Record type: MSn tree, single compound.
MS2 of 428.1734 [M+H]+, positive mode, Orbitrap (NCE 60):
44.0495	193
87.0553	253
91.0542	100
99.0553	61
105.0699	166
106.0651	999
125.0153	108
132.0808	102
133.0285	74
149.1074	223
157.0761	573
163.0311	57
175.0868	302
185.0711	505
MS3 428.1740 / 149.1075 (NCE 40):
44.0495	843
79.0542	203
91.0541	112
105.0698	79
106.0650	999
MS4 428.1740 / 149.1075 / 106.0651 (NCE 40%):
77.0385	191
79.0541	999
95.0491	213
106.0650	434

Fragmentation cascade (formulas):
C23H27ClN3O3+, minus C14H14ClNO3 gives C9H13N2+, minus C2H5N gives C7H8N+
Formula	C23H26ClN3O3
Smiles	O=C1NCCN(C(=O)NCC2(c3cccc(Cl)c3)CCOCC2)C1c1ccccc1
